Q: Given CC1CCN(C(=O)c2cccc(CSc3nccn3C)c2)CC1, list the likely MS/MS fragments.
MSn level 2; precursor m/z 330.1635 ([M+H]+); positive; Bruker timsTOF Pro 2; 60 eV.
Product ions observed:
Tall, 30-100%:
91.0543 [C7H7+]
Medium, 5-30%:
121.0111 [C7H5S+],119.0494 [C8H7O+],90.0464 [C7H6+],65.0387 [C5H5+]
Short, 0-5%:
149.0057 [C8H5OS+],118.0418,89.0386 [C7H5+]
CCS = 176.8
